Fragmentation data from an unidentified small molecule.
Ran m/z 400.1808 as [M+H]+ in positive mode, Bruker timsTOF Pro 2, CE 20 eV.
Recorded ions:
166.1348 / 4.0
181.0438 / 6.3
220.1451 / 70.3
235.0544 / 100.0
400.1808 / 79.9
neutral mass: 399.1729
precursor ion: C20H26N5O2S+
fragments: 220.1451 C12H18N3O+, 181.0438 C8H9N2OS+, 166.1348 C9H16N3+
formula: C20H25N5O2S
rdbe: 11
groups: amide; piperidine; thiophene; pyrazole; pyrimidine
smiles: Cc1cc(C2CCCN(C(=O)CCn3cnc4sc(C)c(C)c4c3=O)C2)n[nH]1
name: 5,6-dimethyl-3-{3-[3-(3-methyl-1H-pyrazol-5-yl)piperidin-1-yl]-3-oxopropyl}-3H,4H-thieno[2,3-d]pyrimidin-4-one
